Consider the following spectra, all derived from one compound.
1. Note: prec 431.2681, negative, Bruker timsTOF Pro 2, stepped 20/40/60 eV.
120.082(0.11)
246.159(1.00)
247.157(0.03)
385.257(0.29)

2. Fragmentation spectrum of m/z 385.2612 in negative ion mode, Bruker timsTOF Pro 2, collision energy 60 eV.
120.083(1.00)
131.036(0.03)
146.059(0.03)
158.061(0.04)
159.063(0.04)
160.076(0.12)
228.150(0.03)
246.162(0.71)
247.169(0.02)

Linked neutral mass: 386.2699 from 431.2681 as [M+HCOO]-; 386.2685 from 385.2612 as [M-H]-
Q: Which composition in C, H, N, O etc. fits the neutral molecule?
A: C22H34N4O2
Q: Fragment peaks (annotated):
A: from the [M-H]- precursor, 246.162 C14H20N3O-; 228.150 C14H18N3-; 160.076 C10H10NO-; 158.061 C10H8NO-; 120.083 C8H10N-
Q: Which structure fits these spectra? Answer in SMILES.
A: CCc1ccccc1NC(=O)CN1CCN(C(=O)NC2CCC(C)CC2)CC1
